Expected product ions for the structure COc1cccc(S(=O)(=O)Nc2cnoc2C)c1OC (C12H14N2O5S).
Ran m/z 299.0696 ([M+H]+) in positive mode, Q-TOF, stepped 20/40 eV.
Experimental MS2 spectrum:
Large (> 30 %):
80.059 122.035 [C7H6O2+] 122.039 151.061 166.087
Medium (5–30 %):
151.088
CCS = 162.5
